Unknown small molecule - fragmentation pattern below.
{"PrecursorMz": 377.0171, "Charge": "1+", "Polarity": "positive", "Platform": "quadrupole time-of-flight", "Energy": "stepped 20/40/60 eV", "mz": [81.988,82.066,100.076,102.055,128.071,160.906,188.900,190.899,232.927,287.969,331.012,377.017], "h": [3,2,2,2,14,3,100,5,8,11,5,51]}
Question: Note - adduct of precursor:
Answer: [M+H]+
Question: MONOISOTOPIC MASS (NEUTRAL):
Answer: 376.0092
Question: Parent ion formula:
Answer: C13H18BrN2O4S+
Question: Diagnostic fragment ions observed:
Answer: 100.076 = methylene-morpholinium
Question: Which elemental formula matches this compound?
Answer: C13H17BrN2O4S
Question: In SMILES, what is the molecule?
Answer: C1COC(CN(C)CC(=O)O)CN1C(=O)c1sccc1Br
